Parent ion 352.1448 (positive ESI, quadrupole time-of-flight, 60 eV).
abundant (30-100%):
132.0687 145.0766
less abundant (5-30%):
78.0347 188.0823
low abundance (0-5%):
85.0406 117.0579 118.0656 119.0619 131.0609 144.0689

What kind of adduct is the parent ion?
[M+H]+
Best-fit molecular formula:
C15H21N5O3S
What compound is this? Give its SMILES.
CS(=O)(=O)NC1CCN(C(=O)NCCc2cn3ccccc3n2)C1
